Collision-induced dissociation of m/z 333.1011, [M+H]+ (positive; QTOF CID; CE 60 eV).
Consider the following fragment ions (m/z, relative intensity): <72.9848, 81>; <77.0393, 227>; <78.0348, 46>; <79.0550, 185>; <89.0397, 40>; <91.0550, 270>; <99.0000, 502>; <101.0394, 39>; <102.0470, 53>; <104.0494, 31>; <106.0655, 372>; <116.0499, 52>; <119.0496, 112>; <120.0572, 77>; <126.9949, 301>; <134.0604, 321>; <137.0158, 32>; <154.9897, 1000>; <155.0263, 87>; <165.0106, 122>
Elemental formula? C17H17ClN2O3
Structure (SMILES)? CCOc1cc(Cl)ccc1C(=O)NCc1cccc(C(N)=O)c1
Annotated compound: N-[(3-carbamoylphenyl)methyl]-4-chloro-2-ethoxybenzamide
